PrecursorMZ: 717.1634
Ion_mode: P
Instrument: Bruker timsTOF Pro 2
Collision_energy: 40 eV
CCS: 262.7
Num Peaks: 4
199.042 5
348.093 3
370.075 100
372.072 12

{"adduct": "[2M+Na]+", "neutral_mass": "347.0861", "formula": "C14H21NO5S2", "smiles": "COc1cc(C)c(S(=O)(=O)NCC2(S(C)(=O)=O)CC2)cc1C"}
